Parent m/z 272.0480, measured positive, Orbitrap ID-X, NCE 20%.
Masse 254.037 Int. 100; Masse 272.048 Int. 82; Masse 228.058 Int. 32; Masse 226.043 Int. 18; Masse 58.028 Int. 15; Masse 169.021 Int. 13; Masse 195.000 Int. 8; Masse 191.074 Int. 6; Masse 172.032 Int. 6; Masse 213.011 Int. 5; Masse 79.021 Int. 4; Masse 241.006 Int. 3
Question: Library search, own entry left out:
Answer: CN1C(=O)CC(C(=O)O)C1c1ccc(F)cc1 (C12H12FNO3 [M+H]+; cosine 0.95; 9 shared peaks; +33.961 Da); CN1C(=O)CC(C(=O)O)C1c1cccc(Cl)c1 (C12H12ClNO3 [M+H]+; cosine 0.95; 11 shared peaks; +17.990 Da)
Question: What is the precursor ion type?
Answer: [M+H]+
Question: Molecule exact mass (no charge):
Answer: 271.0411
Question: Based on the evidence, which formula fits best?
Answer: C12H11ClFNO3
Question: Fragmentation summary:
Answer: 254.037 C12H10ClFNO2+, 228.058 C11H12ClFNO+, 226.043 C11H10ClFNO+
Question: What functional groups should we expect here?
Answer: carboxylic acid, lactam, benzene ring, aryl fluoride, aryl chloride
Question: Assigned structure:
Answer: CN1C(=O)CC(C(=O)O)C1c1ccc(Cl)c(F)c1
